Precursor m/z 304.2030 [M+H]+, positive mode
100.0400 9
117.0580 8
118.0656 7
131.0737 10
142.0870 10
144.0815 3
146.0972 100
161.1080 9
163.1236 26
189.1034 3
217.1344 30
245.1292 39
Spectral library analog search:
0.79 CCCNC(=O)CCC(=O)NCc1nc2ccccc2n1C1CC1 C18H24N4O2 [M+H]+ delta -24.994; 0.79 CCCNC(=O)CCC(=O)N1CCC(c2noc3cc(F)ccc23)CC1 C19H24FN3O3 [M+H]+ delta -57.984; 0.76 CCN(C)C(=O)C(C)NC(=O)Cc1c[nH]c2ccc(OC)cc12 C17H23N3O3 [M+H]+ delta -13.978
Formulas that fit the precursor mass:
C10H25N9S (+1.2 ppm), C15H30NO3P (-2.0 ppm), C16H30ClNO2 (-2.6 ppm), C17H25N3O2 (+3.5 ppm), C10H22FN9O (+8.5 ppm); 12 CHNOPSFCl formulas within 10 ppm
Provide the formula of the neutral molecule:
C17H25N3O2
Q: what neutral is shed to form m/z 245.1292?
C3H9N
In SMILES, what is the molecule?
CCCNC(=O)CCC(=O)N1CCC(c2ccccn2)CC1
Name:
4-oxo-N-propyl-4-[4-(pyridin-2-yl)piperidin-1-yl]butanamide
MS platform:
Bruker timsTOF Pro 2
Energy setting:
40 eV
CCS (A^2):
169.9
